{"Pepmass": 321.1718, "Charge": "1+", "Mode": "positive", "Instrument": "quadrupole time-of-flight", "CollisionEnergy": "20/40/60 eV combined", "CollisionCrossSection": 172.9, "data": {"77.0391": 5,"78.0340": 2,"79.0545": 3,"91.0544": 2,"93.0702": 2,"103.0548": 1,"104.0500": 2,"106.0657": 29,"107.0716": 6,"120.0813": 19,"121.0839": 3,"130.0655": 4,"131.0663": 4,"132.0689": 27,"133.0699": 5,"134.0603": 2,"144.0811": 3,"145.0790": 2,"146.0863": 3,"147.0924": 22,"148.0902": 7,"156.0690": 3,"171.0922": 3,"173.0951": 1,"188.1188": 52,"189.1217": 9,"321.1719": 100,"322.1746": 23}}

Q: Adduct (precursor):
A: [M+H]+
Q: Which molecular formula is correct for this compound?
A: C19H20N4O
Q: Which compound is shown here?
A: N-[3-methyl-1-(4-methylphenyl)-1H-pyrazol-5-yl]-3-(pyridin-4-yl)propanamide
Q: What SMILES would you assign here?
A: Cc1ccc(-n2nc(C)cc2NC(=O)CCc2ccncc2)cc1
